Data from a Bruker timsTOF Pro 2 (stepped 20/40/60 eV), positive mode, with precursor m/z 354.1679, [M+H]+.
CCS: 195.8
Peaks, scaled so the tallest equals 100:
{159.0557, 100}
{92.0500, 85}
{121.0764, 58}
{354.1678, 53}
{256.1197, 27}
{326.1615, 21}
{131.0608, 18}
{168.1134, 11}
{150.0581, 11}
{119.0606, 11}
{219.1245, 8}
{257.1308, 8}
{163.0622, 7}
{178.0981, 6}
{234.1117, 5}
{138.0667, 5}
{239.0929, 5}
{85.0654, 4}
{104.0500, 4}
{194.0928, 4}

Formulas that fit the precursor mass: C10H24F4N5O2P (+0.7 ppm), C17H19N7O2 (+1.7 ppm), C16H23F4NO3 (-2.2 ppm), C14H20F5N5 (-9.2 ppm), C22H19N5 (-9.7 ppm); 52 CHNOPSFCl formulas within 10 ppm. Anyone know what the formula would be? C17H19N7O2. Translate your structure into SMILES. O=C(Nc1cnn(CC2CCCO2)c1)c1cn(Cc2ccccn2)nn1.
